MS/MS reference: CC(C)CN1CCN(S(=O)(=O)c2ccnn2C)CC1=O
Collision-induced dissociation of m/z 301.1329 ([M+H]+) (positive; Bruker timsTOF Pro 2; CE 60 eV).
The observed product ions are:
mz_values = [71.0610, 81.0451, 82.0525, 83.0606, 84.0811, 85.0764, 95.0610, 97.0405, 99.0554, 100.1132, 113.0714, 145.0072]
intensity_values = [55, 54, 17, 44, 9, 48, 20, 100, 38, 16, 42, 87]
annotation = ["C3H7N2+", "C4H5N2+", "C4H6N2+", "C4H7N2+", "C5H10N+", "C4H9N2+", "C5H7N2+", "C4H5N2O+", "C4H7N2O+", "C6H14N+", "C5H9N2O+", "C4H5N2O2S+"]
